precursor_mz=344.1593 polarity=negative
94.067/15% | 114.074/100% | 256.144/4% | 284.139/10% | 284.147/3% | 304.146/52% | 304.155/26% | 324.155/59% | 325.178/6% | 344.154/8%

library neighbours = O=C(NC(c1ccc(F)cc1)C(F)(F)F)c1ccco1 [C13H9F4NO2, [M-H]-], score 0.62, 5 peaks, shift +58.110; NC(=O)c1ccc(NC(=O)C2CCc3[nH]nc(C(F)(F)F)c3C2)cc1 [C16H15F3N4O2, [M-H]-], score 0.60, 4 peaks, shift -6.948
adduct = [M-H]-
candidate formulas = C16H22F3N3O2 (+0.5 ppm), C11H23ClF3N7 (+3.0 ppm), C12H24N7O3P (-3.6 ppm), C13H23N5O6 (+5.0 ppm), C11H25F2N5O3S (+5.7 ppm); 45 CHNOPSFCl formulas within 10 ppm
formula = C16H22F3N3O2
fragments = 324.155 C16H20F2N3O2-, 114.074 C6H9FN-, 94.067 C6H8N-
neutral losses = FH (hydrogen fluoride) to 324.155
smiles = FC(F)(F)CC(CC)CNC(=O)c1cncc(N2CCOCC2)c1
instrument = Bruker timsTOF Pro 2
collision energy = 20 eV
ccs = 185.7
